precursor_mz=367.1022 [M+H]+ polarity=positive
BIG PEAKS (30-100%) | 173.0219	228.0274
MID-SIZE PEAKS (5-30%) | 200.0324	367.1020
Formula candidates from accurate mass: C11H19N4O8P (+2.4 ppm), C16H13F3N4O3 (+2.6 ppm), C16H22ClF2O3P (-3.8 ppm), C14H23Cl2F3O3 (-7.4 ppm), C16H19N2O6P (-8.6 ppm); 141 CHNOPSFCl formulas within 10 ppm. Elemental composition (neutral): C16H13F3N4O3. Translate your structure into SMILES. O=C(NCc1nnc(C2CC2)o1)c1cc2ccc(OC(F)(F)F)cc2[nH]1. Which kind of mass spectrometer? Bruker timsTOF Pro 2. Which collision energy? stepped 20/40/60 eV. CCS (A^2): 187.7.
